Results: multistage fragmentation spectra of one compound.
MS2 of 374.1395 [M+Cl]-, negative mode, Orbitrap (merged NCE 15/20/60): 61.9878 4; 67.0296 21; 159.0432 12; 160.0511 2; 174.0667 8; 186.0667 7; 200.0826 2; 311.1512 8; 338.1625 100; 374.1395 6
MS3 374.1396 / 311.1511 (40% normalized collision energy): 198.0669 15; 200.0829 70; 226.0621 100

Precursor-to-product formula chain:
C18H21ClN5O2-, minus CH2ClN gives C17H19N4O2-
- Deduce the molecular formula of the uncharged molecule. C18H21N5O2
- Structure, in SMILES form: c12ncnc(NC3CC(Cn4ccnc4)CC3O)c1cccc2OC
